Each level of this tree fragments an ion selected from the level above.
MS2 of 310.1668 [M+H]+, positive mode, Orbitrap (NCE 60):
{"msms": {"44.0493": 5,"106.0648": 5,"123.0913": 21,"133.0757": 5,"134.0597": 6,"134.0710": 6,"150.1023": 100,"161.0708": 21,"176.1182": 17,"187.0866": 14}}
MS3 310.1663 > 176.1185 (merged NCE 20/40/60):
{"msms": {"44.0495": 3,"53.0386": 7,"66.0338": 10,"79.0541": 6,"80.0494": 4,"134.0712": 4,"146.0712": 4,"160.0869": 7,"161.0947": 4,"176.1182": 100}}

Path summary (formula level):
C17H20N5O+ -(C7H6N2O)-> C10H14N3+
FORMULA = C17H19N5O
SMILES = Cc1ncnc(N2CCN(c3nc4ccccc4o3)CC2)c1C
